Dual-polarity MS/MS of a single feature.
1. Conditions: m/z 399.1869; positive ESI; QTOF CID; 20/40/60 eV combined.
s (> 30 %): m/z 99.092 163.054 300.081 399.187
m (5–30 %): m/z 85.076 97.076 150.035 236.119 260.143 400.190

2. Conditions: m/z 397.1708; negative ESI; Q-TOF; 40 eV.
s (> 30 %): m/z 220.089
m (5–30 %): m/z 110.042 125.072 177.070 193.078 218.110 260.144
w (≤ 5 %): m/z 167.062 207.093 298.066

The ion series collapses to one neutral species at 398.1796 from 399.1869 as [M+H]+, 398.1781 from 397.1708 as [M-H]-.
Q: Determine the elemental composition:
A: C18H27FN4O3S
Q: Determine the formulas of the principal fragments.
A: from the [M-H]- precursor, 220.089 C11H11FN3O-, 218.110 C12H13FN3-, 177.070 C6H13N2O2S-, 125.072 C6H9N2O-, 110.042 C6H5FN-
Q: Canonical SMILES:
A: O=C(CN1CCN(S(=O)(=O)N2CCCCCC2)CC1)Nc1ccc(F)cc1
